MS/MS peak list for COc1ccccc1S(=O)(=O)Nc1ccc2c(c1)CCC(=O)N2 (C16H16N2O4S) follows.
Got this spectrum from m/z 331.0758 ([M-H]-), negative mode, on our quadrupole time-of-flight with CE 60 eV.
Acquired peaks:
m/z 251.083 intensiteit 1000
m/z 209.072 intensiteit 764
m/z 161.072 intensiteit 605
m/z 160.064 intensiteit 535
m/z 133.053 intensiteit 470
m/z 159.056 intensiteit 414
m/z 223.087 intensiteit 289
m/z 315.049 intensiteit 185
m/z 133.039 intensiteit 179
m/z 233.073 intensiteit 177
m/z 250.075 intensiteit 162
m/z 224.072 intensiteit 128
m/z 117.045 intensiteit 126
m/z 223.053 intensiteit 97
m/z 250.082 intensiteit 88
m/z 108.022 intensiteit 71
CCS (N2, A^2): 176.6
